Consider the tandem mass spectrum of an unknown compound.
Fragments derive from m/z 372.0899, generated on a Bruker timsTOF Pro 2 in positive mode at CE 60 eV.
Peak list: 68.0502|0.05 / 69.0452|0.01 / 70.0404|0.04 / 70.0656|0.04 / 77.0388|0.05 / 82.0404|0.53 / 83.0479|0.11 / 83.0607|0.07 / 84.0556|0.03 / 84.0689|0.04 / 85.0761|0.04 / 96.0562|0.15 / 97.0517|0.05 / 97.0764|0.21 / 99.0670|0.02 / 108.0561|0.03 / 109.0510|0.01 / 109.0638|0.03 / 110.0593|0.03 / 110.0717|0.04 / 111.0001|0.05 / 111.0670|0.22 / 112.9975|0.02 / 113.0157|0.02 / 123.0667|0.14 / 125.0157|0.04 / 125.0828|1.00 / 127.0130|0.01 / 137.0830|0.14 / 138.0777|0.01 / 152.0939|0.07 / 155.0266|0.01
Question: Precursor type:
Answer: [M+H]+
Question: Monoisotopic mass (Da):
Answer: 371.0819
Question: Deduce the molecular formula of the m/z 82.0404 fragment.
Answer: C3H4N3+
Question: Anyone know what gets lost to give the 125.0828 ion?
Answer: C9H10ClNO3S
Question: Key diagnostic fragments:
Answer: 77.0388 = phenyl
Question: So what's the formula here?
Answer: C14H18ClN5O3S
Question: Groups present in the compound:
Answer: methoxy, tertiary amine, sulfonamide, benzene ring, piperazine, aryl chloride
Question: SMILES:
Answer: O(C)c1ccc(Cl)cc1S(=O)(=O)N1CCN(Cc2nc[nH]n2)CC1
Question: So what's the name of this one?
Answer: 1-(5-chloro-2-methoxybenzenesulfonyl)-4-[(1H-1,2,4-triazol-3-yl)methyl]piperazine
